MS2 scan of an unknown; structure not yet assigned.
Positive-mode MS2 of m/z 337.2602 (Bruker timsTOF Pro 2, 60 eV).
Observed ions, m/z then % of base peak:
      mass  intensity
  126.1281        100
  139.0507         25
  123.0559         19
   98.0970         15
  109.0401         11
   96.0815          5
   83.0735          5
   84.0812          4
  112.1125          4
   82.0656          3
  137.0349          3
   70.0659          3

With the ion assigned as [M+H]+, the free molecule has mass 337.2602 - 1.0073 = 336.2529.
Formula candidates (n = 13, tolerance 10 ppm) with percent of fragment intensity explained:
C11H32N10S -0.9 ppm, 70%
C18H32N4O2 +1.2 ppm, 99%
C13H33ClN8 +3.7 ppm, 74%
C16H31F3N4 +8.5 ppm, 70%
C14H28N10 +9.2 ppm, 70%
Top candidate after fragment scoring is C18H32N4O2 at +1.2 ppm with RDBE 5.
So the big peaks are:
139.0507 C6H7N2O2+, loss of C12H26N2
126.1281 C8H16N+, loss of C10H17N3O2
123.0559 C6H7N2O+, loss of C12H26N2O
109.0401 C5H5N2O+, loss of C13H28N2O
98.0970 C6H12N+, loss of C12H21N3O2
Substructure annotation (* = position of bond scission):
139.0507 *Cc1c(C(=O)O*)cnn1C
126.1281 *CC1(C)CCN(C)CC1
123.0559 *Cc1c(C(*)=O)cnn1C
109.0401 *C(=O)c1cnn(C)c1*
Record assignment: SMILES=C(NCC1(C)CCN(C)CC1)c1c(C(=O)OC(C)(C)C)cnn1C; formula=C18H32N4O2
